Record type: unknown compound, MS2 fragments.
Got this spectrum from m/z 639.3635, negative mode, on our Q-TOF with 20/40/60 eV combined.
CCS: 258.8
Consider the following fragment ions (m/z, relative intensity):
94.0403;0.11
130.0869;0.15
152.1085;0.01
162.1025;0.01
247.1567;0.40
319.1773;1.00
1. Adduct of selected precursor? [2M-H]-
2. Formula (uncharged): C16H24N4O3
3. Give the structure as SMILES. CC(C)N(CCC(=O)O)C(=O)C1CCN(c2cnccn2)CC1
